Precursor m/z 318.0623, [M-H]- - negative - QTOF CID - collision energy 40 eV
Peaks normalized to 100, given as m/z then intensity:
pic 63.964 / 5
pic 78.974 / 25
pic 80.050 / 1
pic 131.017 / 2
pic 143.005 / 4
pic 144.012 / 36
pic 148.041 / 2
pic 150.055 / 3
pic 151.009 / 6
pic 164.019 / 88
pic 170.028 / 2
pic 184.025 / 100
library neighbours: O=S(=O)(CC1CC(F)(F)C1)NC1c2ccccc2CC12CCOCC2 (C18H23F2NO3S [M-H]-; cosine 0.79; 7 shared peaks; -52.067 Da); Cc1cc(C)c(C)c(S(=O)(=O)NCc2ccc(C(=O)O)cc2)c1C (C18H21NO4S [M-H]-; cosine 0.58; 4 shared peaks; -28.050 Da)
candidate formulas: C13H15F2NO4S (+1.9 ppm), C19H13NO2S (+9.0 ppm), C8H13F4N5O2S (-9.5 ppm); 67 CHNOPSFCl formulas within 10 ppm
formula: C13H15F2NO4S
precursor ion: C13H14F2NO4S-
fragments: 184.025 C5H8F2NO2S-, 164.019 C5H7FNO2S-, 151.009 C7H5NOS-, 144.012 C5H6NO2S-, 143.005 C5H5NO2S-, 78.974 HNO2S-, 63.964 O2S-
smiles: O=C(O)c1cccc(CNS(=O)(=O)CC2CC(F)(F)C2)c1
